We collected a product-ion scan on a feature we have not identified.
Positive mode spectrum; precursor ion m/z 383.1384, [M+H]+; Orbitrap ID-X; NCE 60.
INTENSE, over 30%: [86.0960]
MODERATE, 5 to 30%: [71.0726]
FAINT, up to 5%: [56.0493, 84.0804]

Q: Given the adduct [M+H]+, what is the neutral mass? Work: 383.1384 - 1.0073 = 382.1311 Da.
Neutral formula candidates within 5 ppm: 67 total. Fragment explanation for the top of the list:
C12H18F4N8S 0.0 ppm, 100%
C10H21F3N4O8 -0.1 ppm, 100%
C16H22N4O5S +0.1 ppm, 100%
C19H19ClN6O +0.6 ppm, 100%
C24H18N2O3 -1.6 ppm, 100%
Candidates C19H19ClN6O and C24H18N2O3 share identical fragment coverage; final call C19H19ClN6O (+0.6 ppm, RDBE 13).
Which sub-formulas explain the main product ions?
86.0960 C5H12N+, loss of C14H8ClN5O
71.0726 C4H9N+, loss of C15H11ClN5O
56.0493 C3H6N+, loss of C16H14ClN5O
The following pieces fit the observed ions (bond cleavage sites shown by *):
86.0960 *C(C)CN(C)C
56.0493 *CN(C)C
Molecule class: Organoheterocyclic compounds / Isoquinolines and derivatives
ID: CC(CN(C)C)Oc1nc(Nc2cc3cccc(Cl)c3cn2)cnc1C#N  FORMULA: C19H19ClN6O
